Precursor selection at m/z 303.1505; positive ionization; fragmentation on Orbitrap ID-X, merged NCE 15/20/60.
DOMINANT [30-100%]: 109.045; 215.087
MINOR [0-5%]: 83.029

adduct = [M+H]+
formula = C17H19FN2O2
smiles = CC(NCc1ccc(OCc2ccccc2F)cc1)C(N)=O
name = Priralfinamide
